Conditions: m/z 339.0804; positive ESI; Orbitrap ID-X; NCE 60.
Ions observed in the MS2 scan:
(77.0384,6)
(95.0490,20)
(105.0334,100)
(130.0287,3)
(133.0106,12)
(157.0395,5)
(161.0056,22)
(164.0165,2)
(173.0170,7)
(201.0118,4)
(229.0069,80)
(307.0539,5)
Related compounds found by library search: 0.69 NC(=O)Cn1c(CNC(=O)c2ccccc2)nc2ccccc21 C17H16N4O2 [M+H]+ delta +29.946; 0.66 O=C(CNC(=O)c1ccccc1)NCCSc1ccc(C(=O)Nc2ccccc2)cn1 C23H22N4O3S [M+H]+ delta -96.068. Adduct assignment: [M+H]+. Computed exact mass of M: 338.0725. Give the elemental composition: C18H14N2O3S. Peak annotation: 307.0539 C17H11N2O2S+, 229.0069 C11H5N2O2S+, 173.0170 C9H5N2S+, 105.0334 C7H5O+, 77.0384 C6H5+. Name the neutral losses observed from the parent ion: CH4O (methanol) to 307.0539. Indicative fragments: 105.0334 = benzoyl, 77.0384 = phenyl. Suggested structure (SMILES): COC(=O)Nc1nc(-c2ccccc2)c(C(=O)c2ccccc2)s1.
